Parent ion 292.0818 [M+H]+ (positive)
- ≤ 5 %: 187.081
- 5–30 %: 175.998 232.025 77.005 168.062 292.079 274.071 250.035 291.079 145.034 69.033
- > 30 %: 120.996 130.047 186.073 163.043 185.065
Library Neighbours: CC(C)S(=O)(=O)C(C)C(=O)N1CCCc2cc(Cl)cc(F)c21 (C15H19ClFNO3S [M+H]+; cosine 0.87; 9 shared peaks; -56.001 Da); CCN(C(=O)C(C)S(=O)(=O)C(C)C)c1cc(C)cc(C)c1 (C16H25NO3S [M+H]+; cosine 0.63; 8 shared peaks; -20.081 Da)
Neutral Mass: 291.0741
Candidate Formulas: C12H15F2NO3S (+1.6 ppm), C7H11ClFN9O (-4.8 ppm), C12H12F3NO4 (+9.2 ppm), C18H13NOS (+9.4 ppm); 40 CHNOPSFCl formulas within 10 ppm
Formula: C12H15F2NO3S
Fragments: 274.071 C12H14F2NO2S+; 232.025 C9H8F2NO2S+; 186.073 C9H10F2NO+; 168.062 C9H8F2N+; 163.043 C6H11O3S+; 130.047 C6H6F2N+; 120.996 C3H5O3S+; 77.005 C2H5OS+
Neutral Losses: H2O (water) to 274.071
Smiles: CC(C)S(=O)(=O)C(C)C(=O)Nc1cc(F)ccc1F
Instrument: Bruker timsTOF Pro 2
Collision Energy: 20 eV
Ccs: 159.5
